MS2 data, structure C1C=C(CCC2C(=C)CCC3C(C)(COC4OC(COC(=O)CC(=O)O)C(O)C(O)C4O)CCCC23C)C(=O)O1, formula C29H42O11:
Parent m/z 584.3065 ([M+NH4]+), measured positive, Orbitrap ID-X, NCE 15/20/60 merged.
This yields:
faint (up to 5%) | 87.007; 127.039; 145.049; 205.122
moderate (5 to 30%) | 69.033; 81.070; 85.028; 93.070; 95.085; 107.085; 109.101; 123.117; 191.107; 289.217
intense (over 30%) | 301.217; 319.227
